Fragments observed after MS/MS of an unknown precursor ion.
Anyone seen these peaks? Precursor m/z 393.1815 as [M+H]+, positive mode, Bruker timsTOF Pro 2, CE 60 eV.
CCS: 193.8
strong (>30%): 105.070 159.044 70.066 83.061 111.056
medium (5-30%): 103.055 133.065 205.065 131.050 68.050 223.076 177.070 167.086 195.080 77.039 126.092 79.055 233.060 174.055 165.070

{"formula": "C23H24N2O4", "smiles": "CCC(=O)N1CCC(NC(=O)c2oc3ccccc3c2COc2ccccc2)C1"}
